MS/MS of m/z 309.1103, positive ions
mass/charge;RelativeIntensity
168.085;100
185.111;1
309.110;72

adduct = [M+H]+
formula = C15H20N2OS2
fragments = 168.085 C9H14NS+
smiles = CC(NC(=O)Cc1cccs1)c1nc(C(C)(C)C)cs1
name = N-[1-(4-tert-butyl-1,3-thiazol-2-yl)ethyl]-2-(thiophen-2-yl)acetamide
instrument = Bruker timsTOF Pro 2
collision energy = 20 eV
